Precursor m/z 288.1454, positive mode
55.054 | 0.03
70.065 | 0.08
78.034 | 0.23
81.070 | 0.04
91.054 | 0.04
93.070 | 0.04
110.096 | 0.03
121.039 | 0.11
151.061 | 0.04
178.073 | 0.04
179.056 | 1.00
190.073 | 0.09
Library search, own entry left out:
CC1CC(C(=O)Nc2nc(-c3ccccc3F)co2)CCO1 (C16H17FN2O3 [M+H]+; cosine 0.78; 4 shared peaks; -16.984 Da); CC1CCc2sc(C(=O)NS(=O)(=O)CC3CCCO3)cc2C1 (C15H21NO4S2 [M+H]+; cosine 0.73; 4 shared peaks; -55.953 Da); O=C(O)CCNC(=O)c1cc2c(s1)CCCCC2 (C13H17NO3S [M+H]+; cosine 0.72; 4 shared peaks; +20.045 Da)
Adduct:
[M+H]+
Exact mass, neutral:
287.1382
From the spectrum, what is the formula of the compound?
C14H17N5O2
Interpreted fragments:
190.073 C8H8N5O+; 178.073 C7H8N5O+; 93.070 C7H9+; 91.054 C7H7+; 81.070 C6H9+; 78.034 C5H4N+; 70.065 C4H8N+; 55.054 C4H7+
Top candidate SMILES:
Cn1nnc2c(C(=O)N3CCC4(CCOC4)C3)ccnc21
Instrument:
Orbitrap ID-X
Which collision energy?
45% (normalized)
